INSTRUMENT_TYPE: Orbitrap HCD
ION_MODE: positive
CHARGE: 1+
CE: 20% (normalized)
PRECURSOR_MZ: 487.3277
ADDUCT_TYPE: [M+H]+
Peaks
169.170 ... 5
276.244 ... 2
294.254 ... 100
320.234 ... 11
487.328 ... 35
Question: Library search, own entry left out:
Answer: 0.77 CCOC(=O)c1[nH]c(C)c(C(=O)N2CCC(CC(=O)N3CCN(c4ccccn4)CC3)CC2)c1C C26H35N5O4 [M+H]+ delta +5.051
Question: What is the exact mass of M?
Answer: 486.3206
Question: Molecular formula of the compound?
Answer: C27H42N4O4
Question: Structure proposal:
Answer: CCOC(=O)c1c(C)[nH]c(C(=O)N2CCC(CC(=O)N3CCN(C4CCCCC4)CC3)CC2)c1C
